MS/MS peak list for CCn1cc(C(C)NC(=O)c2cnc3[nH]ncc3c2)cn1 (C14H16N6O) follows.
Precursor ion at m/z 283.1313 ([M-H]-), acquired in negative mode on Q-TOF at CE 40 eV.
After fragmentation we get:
283.1315 28 C14H15N6O-
267.1006 13 C13H11N6O-
187.0627 9 C9H7N4O-
161.0469 36 C7H5N4O-
145.0281 8
143.0369 23 C7H3N4-
118.0413 66 C6H4N3-
117.0336 100
Collision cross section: 178.2
